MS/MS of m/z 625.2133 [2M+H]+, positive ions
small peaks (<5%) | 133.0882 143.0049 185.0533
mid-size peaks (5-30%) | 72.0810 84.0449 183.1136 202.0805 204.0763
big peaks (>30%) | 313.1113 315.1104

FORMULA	C15H18ClFN2O2
SMILES	CC(C)(CNC(=O)C1CCC(=O)N1)c1c(F)cccc1Cl
INSTRUMENT	Bruker timsTOF Pro 2
COLLISION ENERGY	40 eV
CCS	235.1
